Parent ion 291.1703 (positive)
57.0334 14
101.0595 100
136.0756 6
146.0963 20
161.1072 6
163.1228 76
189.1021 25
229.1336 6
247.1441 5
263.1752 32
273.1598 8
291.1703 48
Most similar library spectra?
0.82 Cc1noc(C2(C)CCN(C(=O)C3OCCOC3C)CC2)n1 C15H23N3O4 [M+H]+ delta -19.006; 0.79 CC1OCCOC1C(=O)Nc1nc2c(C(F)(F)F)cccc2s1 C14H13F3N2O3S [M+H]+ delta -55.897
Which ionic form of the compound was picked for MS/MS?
[M+H]+
Formula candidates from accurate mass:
C16H22N2O3 (-0.1 ppm), C14H24F2N2S (+0.7 ppm), C10H23N6O2P (+3.5 ppm); 7 CHNOPSFCl formulas within 5 ppm
Neutral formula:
C16H22N2O3
Interpreted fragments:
263.1752 C15H23N2O2+; 189.1021 C11H13N2O+; 163.1228 C10H15N2+; 146.0963 C10H12N+; 101.0595 C5H9O2+
What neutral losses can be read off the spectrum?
CO (carbon monoxide) to 263.1752
SMILES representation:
CC1OCCOC1C(=O)N1CCC(c2ccccn2)CC1
MS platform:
Orbitrap ID-X
CE:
30% (normalized)
